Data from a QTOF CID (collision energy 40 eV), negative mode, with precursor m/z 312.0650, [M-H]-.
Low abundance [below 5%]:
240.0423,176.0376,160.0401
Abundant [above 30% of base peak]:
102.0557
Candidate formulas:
C14H16ClNO5 (+1.8 ppm), C14H17Cl2N3O (-8.3 ppm), C8H14F2N5O4P (-9.2 ppm); 60 CHNOPSFCl formulas within 10 ppm
Q: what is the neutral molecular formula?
C14H16ClNO5
Structure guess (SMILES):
c1c(CC(=O)N(CC)CC(=O)O)cc(Cl)c2c1OCCO2
